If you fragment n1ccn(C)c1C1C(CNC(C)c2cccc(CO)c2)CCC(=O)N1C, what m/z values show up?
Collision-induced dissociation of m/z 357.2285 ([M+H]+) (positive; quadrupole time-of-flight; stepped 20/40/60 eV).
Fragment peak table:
Minor | 79.055 [C6H7+], 103.055 [C8H7+], 133.077 [C8H9N2+]
Intermediate | 83.061 [C4H7N2+], 91.055 [C7H7+], 112.077 [C6H10NO+], 115.055 [C9H7+], 117.071 [C9H9+], 121.077 [C7H9N2+], 192.114 [C10H14N3O+]
Dominant | 105.071 [C8H9+], 163.088 [C9H11N2O+], 194.130 [C10H16N3O+], 223.156 [C11H19N4O+], 357.229 [C20H29N4O2+]
